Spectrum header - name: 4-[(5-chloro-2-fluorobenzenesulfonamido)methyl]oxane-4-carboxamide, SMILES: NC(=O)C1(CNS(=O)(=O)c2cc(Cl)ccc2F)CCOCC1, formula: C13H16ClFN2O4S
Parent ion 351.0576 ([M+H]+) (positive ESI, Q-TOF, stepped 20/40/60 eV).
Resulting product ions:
(351.058 0.06)
(334.031 0.24)
(306.037 0.43)
(276.026 1.00)
(192.953 0.35)
(156.997 0.16)
(128.991 0.48)
(113.084 0.10)
(108.984 0.07)
(97.065 0.49)
(83.074 0.07)
(82.066 0.16)
